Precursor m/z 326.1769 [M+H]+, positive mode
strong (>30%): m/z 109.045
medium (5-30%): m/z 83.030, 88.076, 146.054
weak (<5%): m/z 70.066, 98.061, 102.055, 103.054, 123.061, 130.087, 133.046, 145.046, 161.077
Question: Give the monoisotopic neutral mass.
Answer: 325.1689
Question: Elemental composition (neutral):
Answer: C17H24FNO4
Question: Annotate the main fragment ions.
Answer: 146.054 C10H7F+; 109.045 C7H6F+; 88.076 C4H10NO+
Question: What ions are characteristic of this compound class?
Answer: 109.045 = fluorobenzyl
Question: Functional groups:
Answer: ester; amide; alcohol; methoxy; benzene ring; aryl fluoride
Question: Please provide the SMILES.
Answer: COC(=O)C(C(C)O)N(C)C(=O)CC(C)Cc1cccc(F)c1
Question: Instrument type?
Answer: Bruker timsTOF Pro 2
Question: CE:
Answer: 60 eV
Question: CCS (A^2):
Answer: 172.8
